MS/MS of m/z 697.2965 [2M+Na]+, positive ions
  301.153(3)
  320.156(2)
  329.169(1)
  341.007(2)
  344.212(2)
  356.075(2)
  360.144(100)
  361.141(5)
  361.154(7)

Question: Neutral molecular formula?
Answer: C18H19N5O2
Question: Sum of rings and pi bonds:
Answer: 12
Question: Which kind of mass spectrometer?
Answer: Bruker timsTOF Pro 2
Question: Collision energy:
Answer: 40 eV
Question: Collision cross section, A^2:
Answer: 249.8
